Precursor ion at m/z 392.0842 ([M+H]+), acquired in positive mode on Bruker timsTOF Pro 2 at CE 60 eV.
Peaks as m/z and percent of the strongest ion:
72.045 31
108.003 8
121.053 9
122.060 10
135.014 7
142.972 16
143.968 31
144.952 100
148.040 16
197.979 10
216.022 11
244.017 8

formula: C18H18ClN3O3S
smiles: COc1ccc(C(=O)N(C)C)cc1NCc1cnoc1-c1ccc(Cl)s1
name: 3-({[5-(5-chlorothiophen-2-yl)-1,2-oxazol-4-yl]methyl}amino)-4-methoxy-N,N-dimethylbenzamide
